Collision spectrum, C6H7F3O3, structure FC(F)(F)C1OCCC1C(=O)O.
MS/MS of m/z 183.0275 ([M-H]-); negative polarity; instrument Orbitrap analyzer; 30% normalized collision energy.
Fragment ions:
TALL, >30%: m/z 183.0269
MEDIUM, 5-30%: m/z 69.0141
SHORT, <5%: m/z 89.0204, 49.0079, 62.9882, 109.0267, 101.0203, 68.9953, 85.0290
